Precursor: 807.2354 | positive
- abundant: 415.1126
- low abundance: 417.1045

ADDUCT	[2M+Na]+
FORMULA	C19H24N2O3S2
INSTRUMENT	Bruker timsTOF Pro 2
COLLISION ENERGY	40 eV
CCS	266.9
